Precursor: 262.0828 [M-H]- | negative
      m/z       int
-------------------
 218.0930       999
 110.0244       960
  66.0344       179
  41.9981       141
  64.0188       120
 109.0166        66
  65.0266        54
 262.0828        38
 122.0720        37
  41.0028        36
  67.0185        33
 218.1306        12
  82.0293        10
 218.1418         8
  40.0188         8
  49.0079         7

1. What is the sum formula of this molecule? C12H13N3O4
2. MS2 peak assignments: 218.0930 C11H12N3O2-, 122.0720 C6H8N3-, 110.0244 C5H4NO2-, 109.0166 C5H3NO2-, 66.0344 C4H4N-, 65.0266 C4H3N-, 64.0188 C4H2N-, 41.9981 CNO-
3. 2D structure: o1c(C(=O)O)ccc1C(=O)NCc1cnn(C)c1C
4. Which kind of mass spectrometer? Orbitrap ID-X
5. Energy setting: NCE 15/20/60 merged
